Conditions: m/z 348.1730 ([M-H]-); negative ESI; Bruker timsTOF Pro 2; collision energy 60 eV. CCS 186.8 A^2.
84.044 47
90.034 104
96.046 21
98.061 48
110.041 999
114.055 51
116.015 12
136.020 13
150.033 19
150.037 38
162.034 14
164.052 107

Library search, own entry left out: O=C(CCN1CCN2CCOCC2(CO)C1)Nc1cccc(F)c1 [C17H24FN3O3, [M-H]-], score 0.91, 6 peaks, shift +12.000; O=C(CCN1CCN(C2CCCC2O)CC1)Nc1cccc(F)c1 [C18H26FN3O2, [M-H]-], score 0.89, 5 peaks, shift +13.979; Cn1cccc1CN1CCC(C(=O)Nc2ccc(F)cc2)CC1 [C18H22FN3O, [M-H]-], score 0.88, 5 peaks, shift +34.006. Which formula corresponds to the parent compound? C18H24FN3O3. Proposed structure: O=C(CCN1CCN(C(=O)C2CCCO2)CC1)Nc1cccc(F)c1.
